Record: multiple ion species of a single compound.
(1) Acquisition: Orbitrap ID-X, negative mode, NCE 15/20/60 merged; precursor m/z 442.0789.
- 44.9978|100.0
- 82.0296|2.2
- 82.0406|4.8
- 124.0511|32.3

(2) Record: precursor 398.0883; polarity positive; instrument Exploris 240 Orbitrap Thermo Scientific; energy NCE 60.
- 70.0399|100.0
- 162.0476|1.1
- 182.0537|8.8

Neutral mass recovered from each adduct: 397.0807 from 442.0789 as [M+HCOO]-; 397.0810 from 398.0883 as [M+H]+.
What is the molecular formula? C18H15ClF3N3O2. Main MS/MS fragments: from the [M+H]+ precursor, 70.0399 C2H4N3+. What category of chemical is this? Diphenylethers. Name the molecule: Mefentrifluconazole. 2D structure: FC(F)(F)c1cc(Oc2ccc(Cl)cc2)ccc1C(C)(O)Cn1cncn1.
